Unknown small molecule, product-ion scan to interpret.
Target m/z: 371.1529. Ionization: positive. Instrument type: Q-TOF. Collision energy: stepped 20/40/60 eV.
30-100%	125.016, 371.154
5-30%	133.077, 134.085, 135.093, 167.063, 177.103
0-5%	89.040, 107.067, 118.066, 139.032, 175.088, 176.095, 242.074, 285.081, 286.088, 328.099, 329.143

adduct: [M+H]+
neutral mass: 370.1448
precursor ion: C21H24ClN2O2+
fragments: 176.095 C10H12N2O+; 167.063 C10H12Cl+; 135.093 C8H11N2+; 134.085 C8H10N2+; 133.077 C8H9N2+; 125.016 C7H6Cl+
diagnostic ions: 125.016 = chlorobenzyl
formula: C21H23ClN2O2
rdbe: 11
groups: amide; benzene ring; aryl chloride
smiles: CC(=O)N1CCc2cc(NC(=O)C(c3ccc(Cl)cc3)C(C)C)ccc21
